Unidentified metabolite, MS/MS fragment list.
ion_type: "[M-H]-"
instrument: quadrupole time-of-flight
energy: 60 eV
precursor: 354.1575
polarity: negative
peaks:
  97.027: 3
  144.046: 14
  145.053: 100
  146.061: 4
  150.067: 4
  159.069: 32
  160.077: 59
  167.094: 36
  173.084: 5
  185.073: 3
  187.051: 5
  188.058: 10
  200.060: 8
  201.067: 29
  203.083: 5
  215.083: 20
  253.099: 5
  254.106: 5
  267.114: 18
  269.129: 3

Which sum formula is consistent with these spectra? C18H21N5O3. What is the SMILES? CC1(C)C(=O)Nc2ccc(C(=O)N3CCCCC3c3nc(=O)[nH][nH]3)cc21.
